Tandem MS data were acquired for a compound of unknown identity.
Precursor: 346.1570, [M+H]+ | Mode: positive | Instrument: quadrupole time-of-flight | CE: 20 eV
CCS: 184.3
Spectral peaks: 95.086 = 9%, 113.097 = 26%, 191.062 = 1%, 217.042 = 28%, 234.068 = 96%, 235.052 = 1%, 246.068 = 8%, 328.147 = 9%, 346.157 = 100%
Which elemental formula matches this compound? C18H20FN3O3
Canonical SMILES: C1CCCOC1(C)CNC(=O)c1ccc(=O)n(-c2ccccc2F)n1
Any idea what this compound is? 1-(2-fluorophenyl)-N-[(2-methyloxan-2-yl)methyl]-6-oxo-1,6-dihydropyridazine-3-carboxamide
